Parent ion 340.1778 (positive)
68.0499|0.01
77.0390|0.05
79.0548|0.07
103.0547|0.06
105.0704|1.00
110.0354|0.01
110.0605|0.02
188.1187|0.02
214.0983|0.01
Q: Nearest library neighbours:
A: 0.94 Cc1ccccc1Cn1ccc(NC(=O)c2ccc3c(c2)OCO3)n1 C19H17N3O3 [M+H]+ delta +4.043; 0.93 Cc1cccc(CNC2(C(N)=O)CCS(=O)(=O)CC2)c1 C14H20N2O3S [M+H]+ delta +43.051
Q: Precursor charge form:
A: [M+H]+
Q: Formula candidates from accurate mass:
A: C17H26ClN3O2 (-2.5 ppm), C18H21N5O2 (+2.9 ppm), C10H22F5N5O2 (+3.4 ppm), C13H19F2N9 (-7.7 ppm); 32 CHNOPSFCl formulas within 10 ppm
Q: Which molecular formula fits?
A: C18H21N5O2
Q: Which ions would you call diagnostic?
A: 77.0390 = phenyl
Q: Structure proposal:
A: Cc1noc(C)c1CNC(=O)Nc1ccnn1CCc1ccccc1
Q: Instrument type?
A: Bruker timsTOF Pro 2
Q: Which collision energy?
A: 40 eV
Q: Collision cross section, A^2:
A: 180.4
